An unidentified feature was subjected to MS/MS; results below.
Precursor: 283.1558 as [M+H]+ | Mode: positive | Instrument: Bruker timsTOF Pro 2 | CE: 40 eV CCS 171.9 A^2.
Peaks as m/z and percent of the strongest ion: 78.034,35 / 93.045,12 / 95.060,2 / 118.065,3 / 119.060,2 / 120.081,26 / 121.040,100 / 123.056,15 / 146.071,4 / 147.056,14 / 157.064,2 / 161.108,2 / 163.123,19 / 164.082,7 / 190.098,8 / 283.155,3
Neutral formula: C16H18N4O
Propose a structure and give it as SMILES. Nc1ccncc1C(=O)N1CCN(c2ccccc2)CC1
Substance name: 3-(4-phenylpiperazine-1-carbonyl)pyridin-4-amine
